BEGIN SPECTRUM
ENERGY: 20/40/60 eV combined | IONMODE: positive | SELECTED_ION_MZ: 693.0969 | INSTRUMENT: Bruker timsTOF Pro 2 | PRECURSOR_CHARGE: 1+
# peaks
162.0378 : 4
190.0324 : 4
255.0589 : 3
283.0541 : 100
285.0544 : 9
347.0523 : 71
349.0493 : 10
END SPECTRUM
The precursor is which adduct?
[2M+H]+
Molecular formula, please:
C16H14N2O3S2
Deduced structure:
CS(=O)Cc1cccc(NC(=O)c2csc(-c3ccoc3)n2)c1
Which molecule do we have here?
2-(furan-3-yl)-N-[3-(methanesulfinylmethyl)phenyl]-1,3-thiazole-4-carboxamide
